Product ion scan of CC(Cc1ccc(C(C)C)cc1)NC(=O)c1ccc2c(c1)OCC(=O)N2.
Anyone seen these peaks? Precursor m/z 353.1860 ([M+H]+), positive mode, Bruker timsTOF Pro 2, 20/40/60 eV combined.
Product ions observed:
#m/z;rel. int.
91.0548;0.29
105.0705;0.14
106.0296;0.02
117.0705;0.02
118.0779;0.02
119.0861;0.05
122.0606;0.02
133.1020;0.34
148.0401;0.09
150.0556;0.05
161.1332;0.30
176.0354;1.00
193.0616;0.06
353.1866;0.48
Ion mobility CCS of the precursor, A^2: 189.8
